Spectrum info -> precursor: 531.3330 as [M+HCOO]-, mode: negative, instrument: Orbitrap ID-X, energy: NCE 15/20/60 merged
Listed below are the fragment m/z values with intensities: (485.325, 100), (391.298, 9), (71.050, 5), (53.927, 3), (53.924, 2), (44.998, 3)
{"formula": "C30H46O5", "smiles": "CC12C(=O)CC(O)C(C)(CO)C1CCC1(C)C2CC=C2C3CC(C)(C)CCC3(C(=O)O)CCC21C", "name": "1-oxo-3beta,23-dihydroxyolean-12-en-28-oic acid", "reported_from": "Juglans regia"}
